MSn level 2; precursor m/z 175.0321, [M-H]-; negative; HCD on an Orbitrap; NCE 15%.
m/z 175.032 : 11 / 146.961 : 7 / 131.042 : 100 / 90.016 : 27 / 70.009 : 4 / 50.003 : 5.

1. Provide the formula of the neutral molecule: C6H6F2N2O2
2. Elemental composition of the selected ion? C6H5F2N2O2-
3. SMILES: Cc1cc(C(=O)O)n(C(F)F)n1
4. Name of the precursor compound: 1-(difluoromethyl)-3-methyl-1H-pyrazole-5-carboxylic acid
